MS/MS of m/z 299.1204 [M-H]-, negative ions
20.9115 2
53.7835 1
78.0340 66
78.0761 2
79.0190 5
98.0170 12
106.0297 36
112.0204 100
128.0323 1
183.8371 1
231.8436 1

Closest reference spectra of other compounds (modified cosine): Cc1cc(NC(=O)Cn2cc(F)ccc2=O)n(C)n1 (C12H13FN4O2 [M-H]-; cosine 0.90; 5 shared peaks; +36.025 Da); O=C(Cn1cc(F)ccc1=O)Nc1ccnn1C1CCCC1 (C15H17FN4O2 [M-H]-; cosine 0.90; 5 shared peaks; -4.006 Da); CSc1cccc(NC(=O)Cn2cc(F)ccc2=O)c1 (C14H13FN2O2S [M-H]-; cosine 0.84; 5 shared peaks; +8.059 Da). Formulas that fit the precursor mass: C17H17FN2O2 (+0.9 ppm), C11H23Cl2FN4 (-2.3 ppm), C12H26ClO4P (+6.5 ppm); 37 CHNOPSFCl formulas within 10 ppm. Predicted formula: C17H17FN2O2. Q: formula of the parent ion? C17H16FN2O2-. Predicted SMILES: O=C(Cn1cc(F)ccc1=O)NC(c1ccccc1)C1CC1. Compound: N-[cyclopropyl(phenyl)methyl]-2-(5-fluoro-2-oxo-1,2-dihydropyridin-1-yl)acetamide. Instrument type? Bruker timsTOF Pro 2. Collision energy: 60 eV. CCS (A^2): 172.2.
